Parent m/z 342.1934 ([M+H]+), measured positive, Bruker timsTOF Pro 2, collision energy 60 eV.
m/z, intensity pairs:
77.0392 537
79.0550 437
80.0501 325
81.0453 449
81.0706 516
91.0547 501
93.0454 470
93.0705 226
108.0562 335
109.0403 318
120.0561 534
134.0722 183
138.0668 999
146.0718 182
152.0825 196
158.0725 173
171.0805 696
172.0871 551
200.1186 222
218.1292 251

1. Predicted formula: C18H23N5O2
2. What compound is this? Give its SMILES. OCc1ccnc(N2CC3CCCC3(c3nc(CC4CC4)no3)C2)n1
